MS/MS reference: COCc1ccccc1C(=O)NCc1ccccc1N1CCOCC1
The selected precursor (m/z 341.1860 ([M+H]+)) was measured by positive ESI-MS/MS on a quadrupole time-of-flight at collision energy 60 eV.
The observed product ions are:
over 30%: 91.0553, 118.0661, 146.0974, 148.1128. 5 to 30%: 117.0588, 120.0817, 130.0660, 131.0736, 132.0813, 133.0887, 149.0603, 176.1078. up to 5%: 105.0706, 134.0970, 144.0812.
CCS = 179.1
